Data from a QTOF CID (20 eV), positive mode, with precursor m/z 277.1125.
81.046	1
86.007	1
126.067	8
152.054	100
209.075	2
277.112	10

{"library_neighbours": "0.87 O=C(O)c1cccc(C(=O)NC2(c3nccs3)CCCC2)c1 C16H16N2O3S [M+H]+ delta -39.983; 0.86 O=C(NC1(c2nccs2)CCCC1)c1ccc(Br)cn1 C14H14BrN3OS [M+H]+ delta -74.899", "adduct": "[M+H]+", "formula": "C13H16N4OS", "fragments": "152.054 C8H10NS+; 126.067 C5H8N3O+", "smiles": "O=C(Cn1cccn1)NC1(c2nccs2)CCCC1"}
